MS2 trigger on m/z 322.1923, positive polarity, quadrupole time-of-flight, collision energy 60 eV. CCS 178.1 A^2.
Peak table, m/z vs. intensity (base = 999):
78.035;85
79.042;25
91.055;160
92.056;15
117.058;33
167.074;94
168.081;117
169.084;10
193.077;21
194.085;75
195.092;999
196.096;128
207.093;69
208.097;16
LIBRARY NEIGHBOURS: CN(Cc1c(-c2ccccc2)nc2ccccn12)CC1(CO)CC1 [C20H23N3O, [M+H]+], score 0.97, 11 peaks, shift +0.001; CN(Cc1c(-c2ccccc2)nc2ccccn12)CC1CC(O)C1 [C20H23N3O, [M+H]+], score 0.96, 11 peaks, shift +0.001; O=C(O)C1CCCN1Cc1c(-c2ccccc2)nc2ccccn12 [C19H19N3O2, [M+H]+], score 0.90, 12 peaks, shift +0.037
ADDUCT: [M+H]+
CANDIDATE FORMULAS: C20H23N3O (+2.8 ppm), C12H24F5N3O (+3.3 ppm), C16H29ClFNO2 (-6.4 ppm); 16 CHNOPSFCl formulas within 10 ppm
FORMULA: C20H23N3O
SMILES: c1(-c2nc3ccccn3c2CNC(COC)C2CC2)ccccc1
